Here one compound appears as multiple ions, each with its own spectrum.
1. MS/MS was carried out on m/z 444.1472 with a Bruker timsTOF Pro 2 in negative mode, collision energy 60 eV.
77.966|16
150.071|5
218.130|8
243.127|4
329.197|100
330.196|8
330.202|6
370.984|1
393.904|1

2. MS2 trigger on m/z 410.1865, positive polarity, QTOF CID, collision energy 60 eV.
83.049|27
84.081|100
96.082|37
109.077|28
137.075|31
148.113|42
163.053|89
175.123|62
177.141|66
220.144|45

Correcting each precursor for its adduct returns 409.1778 from 444.1472 as [M+Cl]-; 409.1792 from 410.1865 as [M+H]+.
formula: C18H27N5O4S
fragments: from the [M+Cl]- precursor, 329.197 C18H25N4O2-, 218.130 C12H16N3O-, 150.071 C4H12N3OS-, 77.966 NO2S-
smiles: C1CC(C(=O)Nc2cc(C(N)=O)ccc2N2CCCCC2)CCN1S(N)(=O)=O
